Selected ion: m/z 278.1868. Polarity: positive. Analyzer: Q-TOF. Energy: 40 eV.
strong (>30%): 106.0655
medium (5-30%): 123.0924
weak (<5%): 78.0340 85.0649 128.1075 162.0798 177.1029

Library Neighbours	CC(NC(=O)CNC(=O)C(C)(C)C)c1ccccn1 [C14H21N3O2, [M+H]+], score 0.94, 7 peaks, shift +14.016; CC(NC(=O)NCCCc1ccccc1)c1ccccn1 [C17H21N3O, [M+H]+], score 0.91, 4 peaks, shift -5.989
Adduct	[M+H]+
Formula	C15H23N3O2
Smiles	CC(NC(=O)C(C)(C)C)C(=O)NC(C)c1ccccn1
